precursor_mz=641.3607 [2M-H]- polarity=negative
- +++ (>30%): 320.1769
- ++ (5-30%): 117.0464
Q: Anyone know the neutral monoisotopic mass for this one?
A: 321.1841
Q: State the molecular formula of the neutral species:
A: C20H23N3O
Q: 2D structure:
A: CC(C)c1cccc(C(C)C)c1NC(=O)c1ccc2nccn2c1
Q: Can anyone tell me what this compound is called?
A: N-[2,6-bis(propan-2-yl)phenyl]imidazo[1,2-a]pyridine-6-carboxamide
Q: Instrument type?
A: Bruker timsTOF Pro 2
Q: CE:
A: 60 eV
Q: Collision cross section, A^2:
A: 249.2
